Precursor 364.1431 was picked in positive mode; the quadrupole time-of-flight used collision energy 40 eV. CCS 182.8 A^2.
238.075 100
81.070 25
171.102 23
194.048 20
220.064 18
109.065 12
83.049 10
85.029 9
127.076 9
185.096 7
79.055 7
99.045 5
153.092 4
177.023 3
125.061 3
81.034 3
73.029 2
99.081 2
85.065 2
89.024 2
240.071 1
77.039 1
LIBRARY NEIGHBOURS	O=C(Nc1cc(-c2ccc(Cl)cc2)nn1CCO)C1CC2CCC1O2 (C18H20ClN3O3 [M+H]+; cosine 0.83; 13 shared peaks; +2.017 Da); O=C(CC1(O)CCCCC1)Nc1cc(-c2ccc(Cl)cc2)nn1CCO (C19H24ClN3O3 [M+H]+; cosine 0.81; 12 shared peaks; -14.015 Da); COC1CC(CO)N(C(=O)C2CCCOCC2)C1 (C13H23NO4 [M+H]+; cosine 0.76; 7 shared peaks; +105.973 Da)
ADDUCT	[M+H]+
NEUTRAL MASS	363.1350
FORMULA	C18H22ClN3O3
SMILES	O=C(CC1CCCOC1)Nc1cc(-c2ccc(Cl)cc2)nn1CCO
